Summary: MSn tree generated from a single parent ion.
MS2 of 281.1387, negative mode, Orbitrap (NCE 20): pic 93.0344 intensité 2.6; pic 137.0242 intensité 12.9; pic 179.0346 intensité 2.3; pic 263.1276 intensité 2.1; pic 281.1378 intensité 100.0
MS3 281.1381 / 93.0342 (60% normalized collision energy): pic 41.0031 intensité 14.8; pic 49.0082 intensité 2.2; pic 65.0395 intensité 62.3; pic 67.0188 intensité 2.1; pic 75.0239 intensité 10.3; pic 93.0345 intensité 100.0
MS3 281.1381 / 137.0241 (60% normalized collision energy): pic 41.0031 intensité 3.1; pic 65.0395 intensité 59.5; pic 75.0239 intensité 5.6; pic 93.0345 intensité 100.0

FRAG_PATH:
C15H21O5-, minus C9H16O4 gives C6H5O-
C15H21O5-, minus C8H16O2 gives C7H5O3-
Fragmented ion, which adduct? [M-H]-. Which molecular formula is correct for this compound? C15H22O5. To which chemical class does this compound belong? Prenol lipids / Sesquiterpenoids. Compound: Hydroxysydonic acid. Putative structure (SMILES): CC(C)(O)CCCC(C)(O)c1ccc(C(=O)O)cc1O. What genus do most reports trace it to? Aspergillus.
